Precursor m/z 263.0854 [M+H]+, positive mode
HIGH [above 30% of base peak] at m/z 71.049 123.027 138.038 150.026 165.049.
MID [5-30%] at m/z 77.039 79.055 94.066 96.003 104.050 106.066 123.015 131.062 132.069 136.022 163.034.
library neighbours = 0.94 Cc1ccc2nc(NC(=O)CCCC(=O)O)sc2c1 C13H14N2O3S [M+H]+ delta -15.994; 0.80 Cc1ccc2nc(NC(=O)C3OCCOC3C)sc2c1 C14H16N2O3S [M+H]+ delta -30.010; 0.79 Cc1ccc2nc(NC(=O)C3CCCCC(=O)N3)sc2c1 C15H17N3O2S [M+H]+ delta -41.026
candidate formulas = C11H8F2N6 (+1.0 ppm), C8H17F3N2S2 (-1.5 ppm), C13H14N2O2S (+2.0 ppm), C8H14F4N2OS (+7.0 ppm); 32 CHNOPSFCl formulas within 10 ppm
formula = C13H14N2O2S
fragments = 165.049 C8H9N2S+; 163.034 C8H7N2S+; 150.026 C7H6N2S+; 136.022 C7H6NS+; 77.039 C6H5+; 71.049 C4H7O+
rdbe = 8
groups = amide, benzene ring, thiazole
smiles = Cc1ccc2nc(NC(=O)C3CCCO3)sc2c1
name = N-(6-methyl-1,3-benzothiazol-2-yl)oxolane-2-carboxamide
instrument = Bruker timsTOF Pro 2
collision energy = 60 eV
ccs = 158.4
